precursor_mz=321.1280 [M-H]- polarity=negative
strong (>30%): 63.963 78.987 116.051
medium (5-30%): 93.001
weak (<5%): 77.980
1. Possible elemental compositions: C16H22N2O3S (+0.5 ppm), C16H20ClFN4 (-2.4 ppm), C14H19FN6S (-7.2 ppm), C10H22ClF3N4O2 (-9.5 ppm), C12H23F4O3P (+9.9 ppm); 46 CHNOPSFCl formulas within 10 ppm
2. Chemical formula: C16H22N2O3S
3. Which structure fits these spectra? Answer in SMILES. CCS(=O)(=O)CC(C)NC(=O)CCn1ccc2ccccc21
4. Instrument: Bruker timsTOF Pro 2
5. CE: 60 eV
6. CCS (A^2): 178.8
